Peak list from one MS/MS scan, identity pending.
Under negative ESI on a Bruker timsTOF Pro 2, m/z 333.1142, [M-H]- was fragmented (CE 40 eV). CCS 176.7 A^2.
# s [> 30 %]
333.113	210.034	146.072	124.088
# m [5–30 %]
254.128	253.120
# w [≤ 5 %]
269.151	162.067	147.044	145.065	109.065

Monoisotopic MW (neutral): 334.1212
Major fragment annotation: 210.034 C8H8N3O2S-; 146.072 C8H8N3-; 124.088 C6H10N3-
MolecularFormula: C14H18N6O2S
Detected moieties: aniline nitrogen; sulfonamide; pyridine; pyrazole
Propose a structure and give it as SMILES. Cc1nn(C)c(NS(=O)(=O)c2cnc3c(c2)c(C)nn3C)c1C
